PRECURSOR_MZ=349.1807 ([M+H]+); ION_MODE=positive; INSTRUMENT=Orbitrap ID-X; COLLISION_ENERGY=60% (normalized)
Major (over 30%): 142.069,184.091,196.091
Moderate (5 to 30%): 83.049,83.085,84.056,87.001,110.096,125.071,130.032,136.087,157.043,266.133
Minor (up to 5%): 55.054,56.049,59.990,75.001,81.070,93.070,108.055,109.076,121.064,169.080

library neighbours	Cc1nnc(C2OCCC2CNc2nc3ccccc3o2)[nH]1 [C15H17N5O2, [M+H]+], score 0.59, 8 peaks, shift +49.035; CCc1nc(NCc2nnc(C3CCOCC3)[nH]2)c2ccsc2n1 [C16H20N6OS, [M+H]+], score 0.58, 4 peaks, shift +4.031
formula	C16H24N6OS
fragments	266.133 C13H20N3OS+, 196.091 C9H14N3S+, 184.091 C8H14N3S+, 136.087 C7H10N3+, 84.056 C3H6N3+
smiles	N1(c2nc(C3CCCCC3)ns2)CCC(O)(c2ncnn2C)CC1
